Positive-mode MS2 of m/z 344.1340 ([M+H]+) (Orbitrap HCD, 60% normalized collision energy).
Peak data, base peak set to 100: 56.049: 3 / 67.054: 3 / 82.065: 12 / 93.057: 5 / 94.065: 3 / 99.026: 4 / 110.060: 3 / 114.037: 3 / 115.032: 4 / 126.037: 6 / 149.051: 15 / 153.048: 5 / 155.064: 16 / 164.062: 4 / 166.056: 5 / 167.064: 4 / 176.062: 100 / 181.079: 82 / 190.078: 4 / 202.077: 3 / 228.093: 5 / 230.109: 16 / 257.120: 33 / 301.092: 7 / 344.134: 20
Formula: C17H18FN5S
Groups: aniline nitrogen; benzene ring; piperidine; pyrimidine; aryl fluoride
Smiles: CCc1nnc(C2CCN(c3ncnc4ccc(F)cc34)CC2)s1
